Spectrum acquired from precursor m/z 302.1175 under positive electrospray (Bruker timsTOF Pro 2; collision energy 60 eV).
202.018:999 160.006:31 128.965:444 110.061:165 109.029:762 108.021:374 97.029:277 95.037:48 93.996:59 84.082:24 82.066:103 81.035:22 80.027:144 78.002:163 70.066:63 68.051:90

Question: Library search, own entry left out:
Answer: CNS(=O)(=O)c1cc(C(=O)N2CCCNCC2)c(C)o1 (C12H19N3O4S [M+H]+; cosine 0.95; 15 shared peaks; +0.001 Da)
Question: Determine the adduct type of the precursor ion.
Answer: [M+H]+
Question: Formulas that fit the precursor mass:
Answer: C12H17ClFN5O (-1.1 ppm), C12H19N3O4S (+2.0 ppm), C15H16ClN5 (+2.7 ppm); 42 CHNOPSFCl formulas within 10 ppm
Question: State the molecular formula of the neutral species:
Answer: C12H19N3O4S
Question: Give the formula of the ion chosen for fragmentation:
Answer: C12H20N3O4S+
Question: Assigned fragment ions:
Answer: 202.018 C7H8NO4S+; 110.061 C6H8NO+; 109.029 C6H5O2+; 93.996 CH4NO2S+; 82.066 C5H8N+; 78.002 CH4NOS+; 70.066 C4H8N+; 68.051 C4H6N+
Question: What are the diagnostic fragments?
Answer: 70.066 = pyrrolinium (proline/pyrrolidine immonium)
Question: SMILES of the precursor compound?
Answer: CNS(=O)(=O)c1cc(C(=O)N(C)C2CCNC2)c(C)o1
